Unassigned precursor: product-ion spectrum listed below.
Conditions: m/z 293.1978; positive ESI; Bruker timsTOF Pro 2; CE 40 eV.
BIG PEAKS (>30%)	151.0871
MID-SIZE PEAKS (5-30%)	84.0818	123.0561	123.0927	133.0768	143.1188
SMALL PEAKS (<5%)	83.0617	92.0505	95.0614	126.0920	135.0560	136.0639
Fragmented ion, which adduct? [M+H]+
Suggest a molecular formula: C15H24N4O2
Annotated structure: CC(=O)NC1CCCN(C(=O)c2c(C)n[nH]c2C(C)C)C1
